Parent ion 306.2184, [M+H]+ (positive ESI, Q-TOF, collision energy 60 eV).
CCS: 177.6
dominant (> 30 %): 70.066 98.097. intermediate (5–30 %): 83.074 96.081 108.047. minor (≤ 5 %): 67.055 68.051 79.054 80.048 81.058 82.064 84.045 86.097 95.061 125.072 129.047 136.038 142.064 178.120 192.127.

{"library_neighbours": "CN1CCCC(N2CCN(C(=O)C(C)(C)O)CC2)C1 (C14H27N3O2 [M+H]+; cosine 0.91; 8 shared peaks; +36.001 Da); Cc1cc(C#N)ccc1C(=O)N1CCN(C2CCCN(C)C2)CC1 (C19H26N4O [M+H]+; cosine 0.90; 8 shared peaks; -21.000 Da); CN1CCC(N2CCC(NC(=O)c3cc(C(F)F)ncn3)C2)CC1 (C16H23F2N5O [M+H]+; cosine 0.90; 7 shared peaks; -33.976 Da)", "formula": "C17H27N3O2", "groups": "amide; tertiary amine; pyridine; piperidine", "smiles": "Cc1cc(C(=O)N(CC(C)C)C2CCN(C)CC2)cc(O)n1"}
